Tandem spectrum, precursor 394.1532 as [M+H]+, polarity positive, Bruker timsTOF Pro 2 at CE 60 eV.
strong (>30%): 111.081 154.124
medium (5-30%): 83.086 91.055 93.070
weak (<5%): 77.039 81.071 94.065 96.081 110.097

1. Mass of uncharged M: 393.1455
2. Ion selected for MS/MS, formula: C19H25ClN3O4+
3. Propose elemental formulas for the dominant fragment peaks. 154.124 C9H16NO+, 111.081 C7H11O+, 93.070 C7H9+, 91.055 C7H7+, 83.086 C6H11+
4. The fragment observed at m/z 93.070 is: C7H9+
5. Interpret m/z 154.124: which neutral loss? C10H9ClN2O3
6. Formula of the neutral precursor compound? C19H24ClN3O4
7. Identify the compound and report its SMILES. COc1cc(-c2noc(CN3CCC4(CCCOC4)C3)n2)cc(Cl)c1OC
